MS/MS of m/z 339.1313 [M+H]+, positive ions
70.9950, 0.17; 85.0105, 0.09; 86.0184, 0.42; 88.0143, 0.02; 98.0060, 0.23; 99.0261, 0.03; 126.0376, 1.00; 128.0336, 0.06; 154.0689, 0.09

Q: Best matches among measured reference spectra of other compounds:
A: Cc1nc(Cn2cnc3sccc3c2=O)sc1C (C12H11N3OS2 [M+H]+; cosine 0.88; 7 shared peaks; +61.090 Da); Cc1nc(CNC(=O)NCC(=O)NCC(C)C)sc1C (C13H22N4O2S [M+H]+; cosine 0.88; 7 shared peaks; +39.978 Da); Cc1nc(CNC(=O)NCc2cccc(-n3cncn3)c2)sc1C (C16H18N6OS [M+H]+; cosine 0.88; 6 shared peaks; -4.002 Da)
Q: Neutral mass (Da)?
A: 338.1235
Q: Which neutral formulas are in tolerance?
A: C15H28ClO2PS (+1.2 ppm), C15H22N4OS2 (+1.5 ppm), C13H24FN2O3PS (+3.2 ppm), C14H21ClF2N2O3 (+9.3 ppm); 69 CHNOPSFCl formulas within 10 ppm
Q: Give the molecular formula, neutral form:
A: C15H22N4OS2
Q: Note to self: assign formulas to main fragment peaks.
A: 154.0689 C8H12NS+; 126.0376 C6H8NS+; 98.0060 C4H4NS+
Q: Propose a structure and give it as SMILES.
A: Cc1nc(CNC(=O)NCc2csc(C(C)(C)C)n2)sc1C
Q: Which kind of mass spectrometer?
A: Bruker timsTOF Pro 2
Q: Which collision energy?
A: 60 eV
Q: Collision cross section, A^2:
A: 181.1
